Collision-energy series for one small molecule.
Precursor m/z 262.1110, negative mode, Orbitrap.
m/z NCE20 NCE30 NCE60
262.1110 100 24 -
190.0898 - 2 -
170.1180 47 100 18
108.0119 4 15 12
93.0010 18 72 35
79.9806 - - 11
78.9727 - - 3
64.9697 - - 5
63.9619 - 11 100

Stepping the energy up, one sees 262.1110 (C11H20NO4S-) lose its lead to 63.9619 (O2S-).
What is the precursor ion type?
[M-H]-
Fragmentation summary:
170.1180 C9H16NO2-; 108.0119 C2H6NO2S-; 93.0010 C2H5O2S-; 79.9806 H2NO2S-; 63.9619 O2S-
Best-fit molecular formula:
C11H21NO4S
Structure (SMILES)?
CCS(=O)(=O)NC(CC1CCCCC1)C(=O)O
